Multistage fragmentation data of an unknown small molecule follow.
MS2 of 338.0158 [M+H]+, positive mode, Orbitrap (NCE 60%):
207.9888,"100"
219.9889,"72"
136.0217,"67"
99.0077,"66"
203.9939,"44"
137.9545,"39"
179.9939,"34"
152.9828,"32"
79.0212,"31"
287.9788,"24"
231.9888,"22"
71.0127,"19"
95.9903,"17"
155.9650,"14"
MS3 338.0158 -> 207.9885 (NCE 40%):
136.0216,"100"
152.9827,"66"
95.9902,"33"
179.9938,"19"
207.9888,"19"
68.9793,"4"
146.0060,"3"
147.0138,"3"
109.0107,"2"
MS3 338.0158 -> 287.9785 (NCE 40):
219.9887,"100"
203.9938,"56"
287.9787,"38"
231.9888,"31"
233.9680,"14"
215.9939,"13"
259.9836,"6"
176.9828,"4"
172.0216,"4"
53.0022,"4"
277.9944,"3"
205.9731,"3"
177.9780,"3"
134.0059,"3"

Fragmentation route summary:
C14H12NO5S2+ -(C5H6O4)-> C9H6NOS2+
C14H12NO5S2+ -(CH6O2)-> C13H6NO3S2+
Formula: C14H11NO5S2
Smiles: COC(=O)c1sc(-c2cccs2)cc1NC(=O)C=CC(=O)O
